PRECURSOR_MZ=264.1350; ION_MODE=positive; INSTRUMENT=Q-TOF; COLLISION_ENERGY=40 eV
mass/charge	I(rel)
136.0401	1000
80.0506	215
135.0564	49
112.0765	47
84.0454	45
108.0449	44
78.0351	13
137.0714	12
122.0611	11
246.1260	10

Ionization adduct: [M+H]+. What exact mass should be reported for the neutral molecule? 263.1270. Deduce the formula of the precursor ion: C13H18N3O3+. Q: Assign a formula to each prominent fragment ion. 136.0401 C7H6NO2+; 135.0564 C7H7N2O+; 80.0506 C5H6N+. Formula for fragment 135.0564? C7H7N2O+. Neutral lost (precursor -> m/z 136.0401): C6H12N2O. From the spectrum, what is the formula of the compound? C13H17N3O3. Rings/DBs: 7. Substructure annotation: amide, lactam, pyridine. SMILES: Cc1ccnc(O)c1C(=O)NC1CCNC(=O)CC1.
